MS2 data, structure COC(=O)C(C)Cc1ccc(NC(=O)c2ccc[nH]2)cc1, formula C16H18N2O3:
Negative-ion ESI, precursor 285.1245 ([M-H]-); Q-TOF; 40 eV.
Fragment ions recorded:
Ion m/z | Abundance | Ion
:-: | :-: | :-:
66.036 | 100 | C4H4N-
87.045 | 23 | C4H7O2-
198.080 | 49 | C12H10N2O-
